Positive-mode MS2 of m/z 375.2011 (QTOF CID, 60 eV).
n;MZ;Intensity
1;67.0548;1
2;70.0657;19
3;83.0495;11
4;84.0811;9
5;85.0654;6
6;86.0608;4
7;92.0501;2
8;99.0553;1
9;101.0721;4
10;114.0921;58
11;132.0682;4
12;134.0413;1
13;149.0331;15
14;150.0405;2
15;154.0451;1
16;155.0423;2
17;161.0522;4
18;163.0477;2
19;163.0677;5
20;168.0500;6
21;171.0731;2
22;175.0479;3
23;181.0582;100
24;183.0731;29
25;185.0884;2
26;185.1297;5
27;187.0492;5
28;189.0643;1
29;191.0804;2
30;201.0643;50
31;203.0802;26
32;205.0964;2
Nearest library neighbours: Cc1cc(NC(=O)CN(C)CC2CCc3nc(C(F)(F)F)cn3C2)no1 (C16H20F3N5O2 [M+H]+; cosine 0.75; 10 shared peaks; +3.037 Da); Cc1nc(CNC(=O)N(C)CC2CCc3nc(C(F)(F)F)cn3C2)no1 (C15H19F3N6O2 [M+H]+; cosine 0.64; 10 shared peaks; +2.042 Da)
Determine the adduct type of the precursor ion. [M+H]+
What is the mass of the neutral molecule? 374.1930
Possible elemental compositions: C18H29F2N2O2P (+0.9 ppm), C17H25F3N4O2 (+2.3 ppm), C10H22F4N10O (+6.4 ppm), C13H21F3N10 (+9.5 ppm); 65 CHNOPSFCl formulas within 10 ppm
Formula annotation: C17H25F3N4O2
Main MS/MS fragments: 203.0802 C9H10F3N2+; 201.0643 C9H8F3N2+; 183.0731 C9H9F2N2+; 114.0921 C6H12NO+; 70.0657 C4H8N+
Anyone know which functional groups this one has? amide; tertiary amine; imidazole; trifluoromethyl
Predicted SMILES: FC(F)(F)c1cn2c(n1)CCC(CN(C)CC(=O)NC1CCOCC1)C2
